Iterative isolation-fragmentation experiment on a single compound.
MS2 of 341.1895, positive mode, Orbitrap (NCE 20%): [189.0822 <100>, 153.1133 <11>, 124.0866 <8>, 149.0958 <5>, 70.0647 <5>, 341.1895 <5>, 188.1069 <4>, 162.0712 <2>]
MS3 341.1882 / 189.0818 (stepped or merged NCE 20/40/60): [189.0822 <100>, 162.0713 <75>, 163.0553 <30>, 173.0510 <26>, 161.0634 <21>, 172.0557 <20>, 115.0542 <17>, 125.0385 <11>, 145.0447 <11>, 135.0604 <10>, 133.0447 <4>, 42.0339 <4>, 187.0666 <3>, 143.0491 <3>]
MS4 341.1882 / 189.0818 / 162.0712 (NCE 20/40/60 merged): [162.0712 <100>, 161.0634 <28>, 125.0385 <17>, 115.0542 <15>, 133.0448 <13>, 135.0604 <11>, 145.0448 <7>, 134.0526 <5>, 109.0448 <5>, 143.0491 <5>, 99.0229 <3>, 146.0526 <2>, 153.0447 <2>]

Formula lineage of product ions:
C18H22FN6+, minus C7H12N4 gives C11H10FN2+, minus CHN gives C10H9FN+
1. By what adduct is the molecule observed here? [M+H]+
2. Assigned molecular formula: C18H21FN6
3. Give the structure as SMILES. CCn1nc(C)c(CN2CCc3[nH]cnc3C2c2ccc(F)cc2)n1
